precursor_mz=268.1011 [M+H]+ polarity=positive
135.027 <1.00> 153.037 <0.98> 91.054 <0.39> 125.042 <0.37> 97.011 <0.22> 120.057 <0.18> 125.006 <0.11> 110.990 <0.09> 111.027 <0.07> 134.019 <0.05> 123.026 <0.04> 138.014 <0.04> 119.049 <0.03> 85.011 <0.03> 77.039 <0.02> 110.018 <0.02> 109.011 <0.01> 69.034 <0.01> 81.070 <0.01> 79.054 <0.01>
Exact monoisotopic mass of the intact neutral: 267.0929
Predicted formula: C13H17NO3S
Best-matching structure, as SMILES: CC(C)c1ccsc1C(=O)N1CCC(C(=O)O)C1
Which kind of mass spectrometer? Bruker timsTOF Pro 2
Collision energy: 40 eV
CCS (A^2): 157.6
